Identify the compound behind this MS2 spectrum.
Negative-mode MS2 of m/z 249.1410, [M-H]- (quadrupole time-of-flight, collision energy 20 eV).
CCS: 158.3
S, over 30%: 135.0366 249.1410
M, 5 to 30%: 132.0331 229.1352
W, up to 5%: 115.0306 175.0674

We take [M-H]-, so the intact neutral weighs 249.1410 + 1.0073 = 250.1483 Da.
The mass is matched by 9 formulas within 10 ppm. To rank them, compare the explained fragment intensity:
C14H19FN2O +0.5 ppm, 100%
C7H16F2N8 +6.7 ppm, 2%
C9H22N4O2S +7.7 ppm, 2%
In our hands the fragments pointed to C14H19FN2O: +0.5 ppm, RDBE 6.
Explained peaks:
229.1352 C14H17N2O-, loss of hydrogen fluoride (FH)
135.0366 C7H4FN2-, loss of C7H14O
Candidate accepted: c1cc(NC(CC)CC(C)CO)c(F)cc1C#N, C14H19FN2O.
Be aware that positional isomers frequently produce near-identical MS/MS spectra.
